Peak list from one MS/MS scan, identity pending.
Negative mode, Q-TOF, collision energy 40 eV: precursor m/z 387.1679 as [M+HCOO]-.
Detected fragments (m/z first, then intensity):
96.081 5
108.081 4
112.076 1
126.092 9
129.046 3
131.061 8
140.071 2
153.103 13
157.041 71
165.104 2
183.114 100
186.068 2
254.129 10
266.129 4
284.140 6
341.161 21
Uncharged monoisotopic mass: 342.1692
Composition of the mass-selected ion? C19H23N4O5-
Give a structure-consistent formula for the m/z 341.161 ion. C18H21N4O3-
Which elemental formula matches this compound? C18H22N4O3
Proposed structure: CNC(=O)C12CCOCC1CN(C(=O)Cc1ccc3cn[nH]c3c1)C2
